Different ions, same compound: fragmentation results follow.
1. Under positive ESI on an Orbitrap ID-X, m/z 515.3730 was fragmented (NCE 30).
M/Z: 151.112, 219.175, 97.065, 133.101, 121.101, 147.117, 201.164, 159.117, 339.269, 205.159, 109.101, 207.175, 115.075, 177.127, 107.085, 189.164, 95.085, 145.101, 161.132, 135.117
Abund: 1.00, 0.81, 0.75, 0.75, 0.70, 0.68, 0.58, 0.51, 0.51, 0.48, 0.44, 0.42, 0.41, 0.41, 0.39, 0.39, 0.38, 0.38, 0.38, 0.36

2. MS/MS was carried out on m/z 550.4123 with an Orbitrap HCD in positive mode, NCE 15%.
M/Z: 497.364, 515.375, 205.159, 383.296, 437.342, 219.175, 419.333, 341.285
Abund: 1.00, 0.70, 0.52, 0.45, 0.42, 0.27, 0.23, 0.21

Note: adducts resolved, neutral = 532.3763 from 515.3730 as [M+H-H2O]+; 532.3785 from 550.4123 as [M+NH4]+.
What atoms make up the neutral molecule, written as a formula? C32H52O6
Annotate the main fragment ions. from the [M+H-H2O]+ precursor, 219.175 C15H23O+, 151.112 C10H15O+, 133.101 C10H13+, 121.101 C9H13+, 97.065 C6H9O+
Predicted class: Lipids and lipid-like molecules > Prenol lipids > Triterpenoids
Annotation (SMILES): CC(=O)OC(C(O)CC(C)C1=C2CC(O)C3C4(C)CCC(=O)C(C)(C)C4CCC3(C)C2(C)CC1)C(C)(C)O
Which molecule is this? alisol A 24-acetate
